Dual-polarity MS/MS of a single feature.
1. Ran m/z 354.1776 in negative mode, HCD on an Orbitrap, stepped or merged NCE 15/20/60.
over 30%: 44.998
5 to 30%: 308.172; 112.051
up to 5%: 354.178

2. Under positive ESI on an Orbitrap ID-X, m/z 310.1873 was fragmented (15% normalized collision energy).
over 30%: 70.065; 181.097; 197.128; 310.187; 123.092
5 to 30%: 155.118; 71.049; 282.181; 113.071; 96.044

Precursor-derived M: 309.1794 from 354.1776 as [M+HCOO]-, 309.1800 from 310.1873 as [M+H]+.
Q: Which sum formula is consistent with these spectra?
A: C14H23N5O3
Q: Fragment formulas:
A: from the [M+H]+ precursor, 197.128 C10H17N2O2+; 181.097 C9H13N2O2+; 155.118 C8H15N2O+; 123.092 C7H11N2+; 70.065 C4H8N+
Q: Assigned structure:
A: COCc1cn(C2CCN(C(=O)NC3CCOCC3)C2)nn1
